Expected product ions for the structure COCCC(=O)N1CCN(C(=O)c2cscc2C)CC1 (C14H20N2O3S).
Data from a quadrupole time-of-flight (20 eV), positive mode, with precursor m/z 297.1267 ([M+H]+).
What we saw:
| m/z | rel. int. | ion |
|---|---|---|
| 125.0063 | 999 | C6H5OS+ |
| 127.0024 | 39 |  |
| 211.0902 | 109 | C10H15N2OS+ |
| 265.1010 | 62 | C13H17N2O2S+ |
| 297.1267 | 130 | C14H21N2O3S+ |
Collision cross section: 169.9
